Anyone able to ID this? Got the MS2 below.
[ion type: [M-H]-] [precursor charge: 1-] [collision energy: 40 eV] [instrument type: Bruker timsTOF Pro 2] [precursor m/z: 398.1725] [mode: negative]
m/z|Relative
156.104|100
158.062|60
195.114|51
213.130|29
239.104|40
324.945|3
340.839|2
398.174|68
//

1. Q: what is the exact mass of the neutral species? 399.1794
2. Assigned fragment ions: 156.104 C8H14NO2-
3. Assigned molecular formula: C21H25N3O5
4. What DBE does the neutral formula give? 11
5. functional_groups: carboxylic acid, amide, benzene ring, piperidine, pyrimidine
6. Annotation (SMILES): O=C(O)CCC1CCCN(C(=O)Cn2c(=O)ccn(Cc3ccccc3)c2=O)C1
